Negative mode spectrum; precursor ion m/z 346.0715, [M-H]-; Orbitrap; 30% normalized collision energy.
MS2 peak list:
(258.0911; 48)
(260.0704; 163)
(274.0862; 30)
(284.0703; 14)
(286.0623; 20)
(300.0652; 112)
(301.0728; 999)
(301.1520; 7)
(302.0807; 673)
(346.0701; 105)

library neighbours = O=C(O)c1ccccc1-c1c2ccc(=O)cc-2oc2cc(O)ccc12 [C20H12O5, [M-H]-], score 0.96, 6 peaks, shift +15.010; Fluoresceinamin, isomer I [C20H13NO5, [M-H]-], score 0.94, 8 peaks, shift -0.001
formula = C20H13NO5
fragments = 302.0807 C19H12NO3-, 301.0728 C19H11NO3-, 300.0652 C19H10NO3-, 274.0862 C18H12NO2-, 258.0911 C18H12NO-
class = Organoheterocyclic compounds > Benzopyrans > 1-benzopyrans
name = 5-Aminofluorescein
smiles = c1cc(N)cc2c1C1(OC2=O)c2ccc(O)cc2Oc2cc(O)ccc21
